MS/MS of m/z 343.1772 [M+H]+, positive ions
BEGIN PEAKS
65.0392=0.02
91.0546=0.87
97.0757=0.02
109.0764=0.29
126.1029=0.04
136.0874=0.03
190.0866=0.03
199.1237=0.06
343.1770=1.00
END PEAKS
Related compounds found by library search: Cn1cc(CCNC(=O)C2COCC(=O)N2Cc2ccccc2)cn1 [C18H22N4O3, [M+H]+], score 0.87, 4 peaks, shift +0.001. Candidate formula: C18H22N4O3. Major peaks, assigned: 199.1237 C13H15N2+, 109.0764 C6H9N2+, 91.0546 C7H7+. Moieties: amide, lactam, benzene ring, morpholine, imidazole. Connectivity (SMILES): O=C1COCC(C(=O)NCCc2nccn2C)N1Cc1ccccc1. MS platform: Bruker timsTOF Pro 2. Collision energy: 20/40/60 eV combined. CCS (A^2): 176.2.
